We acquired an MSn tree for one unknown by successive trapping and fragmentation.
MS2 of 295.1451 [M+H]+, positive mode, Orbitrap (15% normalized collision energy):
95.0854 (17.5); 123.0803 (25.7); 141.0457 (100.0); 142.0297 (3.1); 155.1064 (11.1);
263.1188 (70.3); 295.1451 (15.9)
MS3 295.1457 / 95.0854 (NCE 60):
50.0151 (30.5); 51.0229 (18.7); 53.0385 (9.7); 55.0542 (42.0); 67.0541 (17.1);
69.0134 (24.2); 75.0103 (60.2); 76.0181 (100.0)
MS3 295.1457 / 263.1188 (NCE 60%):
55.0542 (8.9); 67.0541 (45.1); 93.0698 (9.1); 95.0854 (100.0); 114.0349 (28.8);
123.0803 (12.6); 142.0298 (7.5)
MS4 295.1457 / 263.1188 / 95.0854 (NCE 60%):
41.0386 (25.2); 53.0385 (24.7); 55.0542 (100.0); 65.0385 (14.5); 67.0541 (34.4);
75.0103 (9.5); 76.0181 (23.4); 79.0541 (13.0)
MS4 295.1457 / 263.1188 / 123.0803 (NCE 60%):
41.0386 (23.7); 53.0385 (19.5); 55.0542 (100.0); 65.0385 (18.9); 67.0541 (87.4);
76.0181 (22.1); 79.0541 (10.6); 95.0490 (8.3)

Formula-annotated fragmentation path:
C15H20FN2O3+, minus C8H9FN2O3 gives C7H11+
C15H20FN2O3+, minus CH4O gives C14H16FN2O2+, minus C7H5FN2O2 gives C7H11+
C15H20FN2O3+, minus CH4O gives C14H16FN2O2+, minus C6H5FN2O gives C8H11O+
Formula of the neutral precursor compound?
C15H19FN2O3
Propose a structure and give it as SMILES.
COC(=O)C1CCCCC1(C)NC(=O)c1ccc(F)cn1
